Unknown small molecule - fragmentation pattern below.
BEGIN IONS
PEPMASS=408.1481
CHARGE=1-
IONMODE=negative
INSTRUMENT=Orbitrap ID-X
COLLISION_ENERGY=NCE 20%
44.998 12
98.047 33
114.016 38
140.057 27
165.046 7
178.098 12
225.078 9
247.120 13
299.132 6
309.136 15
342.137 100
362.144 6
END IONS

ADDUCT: [M+HCOO]-
NEUTRAL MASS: 363.1507
PRECURSOR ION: C18H20F2N5O4-
FORMULA: C17H19F2N5O2
SMILES: CCn1nc2c(cc1=O)CN(C(=O)NC(C)c1c(F)cncc1F)CC2
